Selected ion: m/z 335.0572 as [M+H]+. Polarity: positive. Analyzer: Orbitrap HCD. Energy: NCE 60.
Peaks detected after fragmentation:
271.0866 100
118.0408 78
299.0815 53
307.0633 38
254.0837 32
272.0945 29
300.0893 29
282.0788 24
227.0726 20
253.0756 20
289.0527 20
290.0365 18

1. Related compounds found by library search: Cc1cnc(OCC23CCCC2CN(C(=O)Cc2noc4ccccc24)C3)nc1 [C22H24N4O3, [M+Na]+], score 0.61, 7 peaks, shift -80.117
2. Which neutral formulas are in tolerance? C11H15ClN4O4S (-1.0 ppm), C19H11ClN2O2 (-2.9 ppm), C14H13F3O4S (+3.8 ppm), C8H16ClFN4O5S (-4.4 ppm); 57 CHNOPSFCl formulas within 5 ppm
3. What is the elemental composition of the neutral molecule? C19H11ClN2O2
4. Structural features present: nitrile, benzene ring, pyridine, aryl chloride
5. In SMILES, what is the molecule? N#Cc1c(-c2ccccc2Cl)c2c([nH]c1=O)-c1ccccc1OC2
